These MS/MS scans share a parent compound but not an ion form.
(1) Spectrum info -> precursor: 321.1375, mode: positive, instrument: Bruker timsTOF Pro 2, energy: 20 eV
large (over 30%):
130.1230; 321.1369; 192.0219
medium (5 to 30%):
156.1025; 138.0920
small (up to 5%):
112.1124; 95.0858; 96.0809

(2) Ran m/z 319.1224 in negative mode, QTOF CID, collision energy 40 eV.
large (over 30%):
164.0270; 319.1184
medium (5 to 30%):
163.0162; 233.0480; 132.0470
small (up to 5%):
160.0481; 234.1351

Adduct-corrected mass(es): 320.1302 from 321.1375 as [M+H]+; 320.1297 from 319.1224 as [M-H]-.
- Proposed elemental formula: C17H21ClN2O2
- Which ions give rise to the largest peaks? from the [M+H]+ precursor, 192.0219 C10H7ClNO+; 156.1025 C8H14NO2+; 138.0920 C8H12NO+; 130.1230 C7H16NO+; 112.1124 C7H14N+
- Structure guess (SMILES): Cc1cc(Cl)cc2cc(C(=O)N3CCC(CO)CC3C)[nH]c12
